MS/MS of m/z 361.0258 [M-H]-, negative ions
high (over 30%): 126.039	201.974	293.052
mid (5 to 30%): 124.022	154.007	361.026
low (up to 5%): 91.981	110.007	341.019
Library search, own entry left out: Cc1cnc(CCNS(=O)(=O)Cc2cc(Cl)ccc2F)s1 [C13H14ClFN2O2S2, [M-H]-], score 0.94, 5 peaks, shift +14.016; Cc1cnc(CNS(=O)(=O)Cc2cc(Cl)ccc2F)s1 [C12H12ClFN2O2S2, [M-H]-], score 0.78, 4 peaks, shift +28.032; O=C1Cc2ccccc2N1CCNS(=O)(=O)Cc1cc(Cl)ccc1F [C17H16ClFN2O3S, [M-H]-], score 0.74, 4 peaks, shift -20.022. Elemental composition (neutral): C14H16ClFN2O2S2. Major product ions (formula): 341.019 C14H14ClN2O2S2-, 201.974 C7H5ClNO2S-, 126.039 C6H8NS-, 124.022 C6H6NS-. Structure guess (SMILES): CCc1cnc(CCNS(=O)(=O)Cc2cc(Cl)ccc2F)s1. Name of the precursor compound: 1-(5-chloro-2-fluorophenyl)-N-[2-(5-ethyl-1,3-thiazol-2-yl)ethyl]methanesulfonamide. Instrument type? Bruker timsTOF Pro 2. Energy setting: stepped 20/40/60 eV. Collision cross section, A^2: 179.2.
